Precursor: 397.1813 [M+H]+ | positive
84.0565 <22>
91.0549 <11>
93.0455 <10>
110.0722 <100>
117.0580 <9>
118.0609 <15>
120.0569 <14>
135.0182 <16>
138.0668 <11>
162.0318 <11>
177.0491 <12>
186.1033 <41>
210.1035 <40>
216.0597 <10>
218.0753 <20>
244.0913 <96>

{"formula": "C20H24N6OS", "fragments": "244.0913 C13H14N3S+, 218.0753 C11H12N3S+, 186.1033 C11H12N3+, 110.0722 C5H8N3+, 84.0565 C3H6N3+", "groups": "amide, thioether, benzene ring, pyrazole", "smiles": "CC(Sc1nc(C2CC2)n(-c2ccccc2)n1)C(=O)Nc1ccnn1C(C)C", "instrument": "Bruker timsTOF Pro 2", "collision_energy": "60 eV", "ccs": "199.0"}
